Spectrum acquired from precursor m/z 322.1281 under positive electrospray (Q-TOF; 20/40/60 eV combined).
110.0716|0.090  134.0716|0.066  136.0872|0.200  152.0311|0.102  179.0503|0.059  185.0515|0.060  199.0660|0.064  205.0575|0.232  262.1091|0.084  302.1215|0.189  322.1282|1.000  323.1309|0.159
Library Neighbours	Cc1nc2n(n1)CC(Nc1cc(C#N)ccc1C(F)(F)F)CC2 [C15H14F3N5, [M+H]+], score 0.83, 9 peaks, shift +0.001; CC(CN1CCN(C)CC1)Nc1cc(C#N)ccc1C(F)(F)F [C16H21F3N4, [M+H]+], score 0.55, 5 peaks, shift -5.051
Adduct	[M+H]+
Neutral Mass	321.1201
Formula	C15H14F3N5
Fragments	302.1215 C15H14F2N5+; 205.0575 C11H7F2N2+; 152.0311 C8H4F2N+; 136.0872 C7H10N3+; 110.0716 C5H8N3+
Rdbe	10
Groups	aniline nitrogen, nitrile, benzene ring, trifluoromethyl
Name	5-({2-methyl-5H,6H,7H,8H-[1,2,4]triazolo[1,5-a]pyridin-6-yl}amino)-2-(trifluoromethyl)benzonitrile
Smiles	Cc1nc2n(n1)CC(Nc1ccc(C(F)(F)F)c(C#N)c1)CC2
